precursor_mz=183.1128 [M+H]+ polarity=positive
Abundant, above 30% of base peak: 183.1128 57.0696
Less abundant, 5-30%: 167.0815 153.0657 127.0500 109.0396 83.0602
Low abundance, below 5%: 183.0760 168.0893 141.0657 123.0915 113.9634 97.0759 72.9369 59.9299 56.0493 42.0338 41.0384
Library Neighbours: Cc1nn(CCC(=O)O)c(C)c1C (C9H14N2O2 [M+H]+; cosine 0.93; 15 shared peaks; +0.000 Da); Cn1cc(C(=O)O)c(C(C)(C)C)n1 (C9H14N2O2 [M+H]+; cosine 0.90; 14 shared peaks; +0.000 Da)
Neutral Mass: 182.1055
Formula: C9H14N2O2
Fragments: 167.0815 C8H11N2O2+; 127.0500 C5H7N2O2+; 109.0396 C5H5N2O+; 83.0602 C4H7N2+; 57.0696 C4H9+
Neutral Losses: C4H8 (butene) to 127.0500
Smiles: Cn1nc(C(C)(C)C)cc1C(=O)O
Instrument: Orbitrap ID-X, MSn scans merged into one pseudo-MS2
Collision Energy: merged NCE 20/30/40/45/60
